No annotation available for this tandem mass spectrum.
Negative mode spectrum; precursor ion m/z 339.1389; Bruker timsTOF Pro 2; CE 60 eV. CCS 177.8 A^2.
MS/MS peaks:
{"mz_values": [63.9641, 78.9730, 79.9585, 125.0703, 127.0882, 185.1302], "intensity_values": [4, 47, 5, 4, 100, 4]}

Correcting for [M-H]-, the parent compound comes out at 339.1389 + 1.0073 = 340.1462 Da.
Candidates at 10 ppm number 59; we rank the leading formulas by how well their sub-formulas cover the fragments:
C16H24N2O4S +1.5 ppm, 100%
C13H25FN2O5S -1.9 ppm, 100%
C10H25N6O3PS +4.5 ppm, 100%
C9H21FN8O3S +6.0 ppm, 100%
Tied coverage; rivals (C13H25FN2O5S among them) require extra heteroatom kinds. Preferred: C16H24N2O4S, +1.5 ppm, RDBE 6.
Annotated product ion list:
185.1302 C9H17N2O2-, loss of C7H6O2S
127.0882 C6H11N2O-, loss of C10H12O3S
125.0703 C6H9N2O-, loss of C10H14O3S
79.9585 O3S-, loss of C16H23N2O
78.9730 HNO2S-, loss of C16H22NO2
63.9641 O2S-, loss of C16H23N2O2
Structural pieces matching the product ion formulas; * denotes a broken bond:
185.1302 *N1CCC(C(=O)NCCCO)CC1
127.0882 *NC(=O)C1CCN(*)CC1
125.0703 *NC(=O)C1CCN(*)CC1
So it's O=C(NCCCO)C1CCN(S(=O)(=O)Cc2ccccc2)CC1, which fits C16H24N2O4S.
